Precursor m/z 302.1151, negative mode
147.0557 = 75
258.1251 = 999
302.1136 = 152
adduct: [M-H]-
candidate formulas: C15H17N3O4 (+1.6 ppm), C13H19F2N3OS (+2.3 ppm), C16H13N7 (-2.9 ppm), C11H24F2NO2PS (-3.2 ppm); 37 CHNOPSFCl formulas within 10 ppm
formula: C15H17N3O4
fragments: 258.1251 C14H16N3O2-, 147.0557 C8H7N2O-
neutral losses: CO2 (carbon dioxide) to 258.1251
smiles: Cn1c(=O)[nH]c2ccc(C(=O)N3CCCC3CC(=O)O)cc21
instrument: Bruker timsTOF Pro 2
collision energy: 20 eV
ccs: 181.8
